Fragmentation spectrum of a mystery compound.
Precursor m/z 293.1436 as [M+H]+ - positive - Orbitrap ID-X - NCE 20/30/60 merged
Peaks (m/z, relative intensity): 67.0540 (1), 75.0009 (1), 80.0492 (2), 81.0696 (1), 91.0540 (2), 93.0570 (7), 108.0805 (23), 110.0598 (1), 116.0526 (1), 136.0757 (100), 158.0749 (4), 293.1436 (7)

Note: [M+H]+ assumed; M = 293.1436 - 1.0073 = 292.1363 Da.
5 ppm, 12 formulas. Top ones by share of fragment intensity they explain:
C14H20N4OS +1.9 ppm, 100%
C11H21FN4O2S -2.1 ppm, 100%
C12H25N2O2PS -3.8 ppm, 97%
C12H22FN2O3P +3.8 ppm, 96%
Candidate C14H20N4OS preferred (+1.9 ppm, RDBE 7); candidates such as C11H21FN4O2S achieve the same coverage only with more heteroatom kinds.
Major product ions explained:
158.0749 C6H12N3S+, loss of C8H9NO
136.0757 C8H10NO+, loss of C6H11N3S
108.0805 C7H10N+, loss of C7H11N3OS
93.0570 C6H7N+, loss of C8H14N3OS
All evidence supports C14H20N4OS with the connectivity Cc1cc(C)c(CNc2nc(C(C)(C)C)ns2)c(=O)[nH]1.
